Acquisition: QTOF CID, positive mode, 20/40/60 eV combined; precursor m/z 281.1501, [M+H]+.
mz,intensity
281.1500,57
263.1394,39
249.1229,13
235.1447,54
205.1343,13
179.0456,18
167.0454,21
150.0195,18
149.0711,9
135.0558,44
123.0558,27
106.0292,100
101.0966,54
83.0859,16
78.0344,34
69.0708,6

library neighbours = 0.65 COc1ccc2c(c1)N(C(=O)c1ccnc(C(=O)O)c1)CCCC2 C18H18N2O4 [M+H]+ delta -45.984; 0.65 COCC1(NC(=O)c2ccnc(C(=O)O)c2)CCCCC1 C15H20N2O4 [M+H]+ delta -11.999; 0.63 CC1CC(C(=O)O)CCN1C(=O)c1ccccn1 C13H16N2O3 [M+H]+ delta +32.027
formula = C14H20N2O4
groups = carboxylic acid; amide; methoxy; pyridine
smiles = COC(CNC(=O)c1ccnc(C(=O)O)c1)C(C)(C)C
name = 4-[(2-methoxy-3,3-dimethylbutyl)carbamoyl]pyridine-2-carboxylic acid
